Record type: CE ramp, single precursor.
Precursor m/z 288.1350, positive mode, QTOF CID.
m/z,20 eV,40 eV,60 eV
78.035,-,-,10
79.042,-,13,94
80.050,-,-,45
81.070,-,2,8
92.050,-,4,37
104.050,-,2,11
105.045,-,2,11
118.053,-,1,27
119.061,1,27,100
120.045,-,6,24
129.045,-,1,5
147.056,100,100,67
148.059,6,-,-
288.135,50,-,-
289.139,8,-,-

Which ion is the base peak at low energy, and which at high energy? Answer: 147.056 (C8H7N2O+) and 119.061 (C7H7N2+), respectively.
adduct: [M+H]+
fragments: 147.056 C8H7N2O+; 119.061 C7H7N2+; 118.053 C7H6N2+; 105.045 C6H5N2+; 104.050 C7H6N+; 92.050 C6H6N+; 80.050 C5H6N+; 79.042 C5H5N+
formula: C15H17N3O3
smiles: O=C(NC1CCCCC1O)c1cc(-c2ccncc2)on1
